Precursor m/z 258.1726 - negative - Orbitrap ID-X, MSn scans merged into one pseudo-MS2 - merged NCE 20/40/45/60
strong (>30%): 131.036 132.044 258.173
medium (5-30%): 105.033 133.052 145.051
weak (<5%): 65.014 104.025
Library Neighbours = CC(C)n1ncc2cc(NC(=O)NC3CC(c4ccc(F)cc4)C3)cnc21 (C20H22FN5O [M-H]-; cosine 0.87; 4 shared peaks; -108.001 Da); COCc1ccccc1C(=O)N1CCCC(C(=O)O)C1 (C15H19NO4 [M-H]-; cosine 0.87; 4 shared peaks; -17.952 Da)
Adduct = [M-H]-
Formula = C14H21N5
Smiles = CCCN1CCC(CNc2nccc3[nH]cnc23)C1
